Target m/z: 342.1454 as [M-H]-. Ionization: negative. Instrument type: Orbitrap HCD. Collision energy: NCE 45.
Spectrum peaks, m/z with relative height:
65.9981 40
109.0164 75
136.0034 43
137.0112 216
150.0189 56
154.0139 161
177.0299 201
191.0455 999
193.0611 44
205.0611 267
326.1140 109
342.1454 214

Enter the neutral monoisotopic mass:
343.1532
Ion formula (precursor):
C18H20N3O4-
Fragmentation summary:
205.0611 C10H9N2O3-, 191.0455 C9H7N2O3-, 137.0112 C6H3NO3-
Ion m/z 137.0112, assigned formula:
C6H3NO3-
Loss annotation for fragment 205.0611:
C8H11NO
Anyone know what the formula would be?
C18H21N3O4
RDBE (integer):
10
Functional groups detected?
amide; methoxy; aniline nitrogen; benzene ring; pyridine; piperazine
Please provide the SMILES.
c1(OC)cccc(N2CCN(C(=O)c3c[nH]c(=O)cc3OC)CC2)c1
Known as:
4-methoxy-5-[4-(3-methoxyphenyl)piperazine-1-carbonyl]-1,2-dihydropyridin-2-one
